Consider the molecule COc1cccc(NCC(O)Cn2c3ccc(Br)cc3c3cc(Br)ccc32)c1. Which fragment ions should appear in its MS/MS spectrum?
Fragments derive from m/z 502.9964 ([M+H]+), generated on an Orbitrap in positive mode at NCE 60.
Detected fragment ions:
tall (above 30% of base peak): [136.076 [C8H10NO+]	256.984 [C13H8BrN+]]
medium (5-30%): [108.057 [C7H8O+]	131.073 [C9H9N+]	135.117	147.068 [C9H9NO+]	148.076 [C9H10NO+]	152.071 [C8H10NO2+]	162.091 [C10H12NO+]	204.081	281.992 [C15H9BrN+]	335.902 [C13H8Br2N+]]
